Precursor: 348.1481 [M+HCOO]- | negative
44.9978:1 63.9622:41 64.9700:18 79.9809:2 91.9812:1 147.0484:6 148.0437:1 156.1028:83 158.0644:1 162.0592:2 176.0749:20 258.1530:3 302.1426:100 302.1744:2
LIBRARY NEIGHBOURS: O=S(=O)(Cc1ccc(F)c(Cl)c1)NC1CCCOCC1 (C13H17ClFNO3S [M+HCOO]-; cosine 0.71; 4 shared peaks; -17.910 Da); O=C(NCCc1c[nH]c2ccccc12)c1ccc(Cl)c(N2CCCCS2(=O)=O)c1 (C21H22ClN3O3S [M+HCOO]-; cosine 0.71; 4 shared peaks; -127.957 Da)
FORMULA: C14H25NO4S
GROUPS: carboxylic acid, sulfonamide, piperidine
SMILES: O=C(O)CCC1CCCN(S(=O)(=O)CCC2CCC2)C1
INSTRUMENT: Orbitrap ID-X, MSn scans merged into one pseudo-MS2
COLLISION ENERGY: NCE 15/20/40/60 merged
